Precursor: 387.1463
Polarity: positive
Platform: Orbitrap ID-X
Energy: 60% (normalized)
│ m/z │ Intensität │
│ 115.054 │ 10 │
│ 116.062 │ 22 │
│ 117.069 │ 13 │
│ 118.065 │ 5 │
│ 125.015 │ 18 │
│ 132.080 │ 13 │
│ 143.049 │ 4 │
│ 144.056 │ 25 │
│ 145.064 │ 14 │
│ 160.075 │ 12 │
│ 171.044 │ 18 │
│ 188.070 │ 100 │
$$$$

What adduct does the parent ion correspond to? [M+H]+
Exact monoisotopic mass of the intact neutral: 386.1397
Deduce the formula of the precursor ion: C21H24ClN2O3+
List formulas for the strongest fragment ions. 188.070 C11H10NO2+; 171.044 C11H7O2+; 116.062 C9H8+
Note: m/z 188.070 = C11H10NO2+
Do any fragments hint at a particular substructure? 125.015 = chlorobenzyl
Neutral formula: C21H23ClN2O3
Give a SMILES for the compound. O=C1CCCc2cc(C(=O)N(CCCO)Cc3cccc(Cl)c3)ccc2N1
Name: N-[(3-chlorophenyl)methyl]-N-(3-hydroxypropyl)-2-oxo-2,3,4,5-tetrahydro-1H-1-benzazepine-7-carboxamide
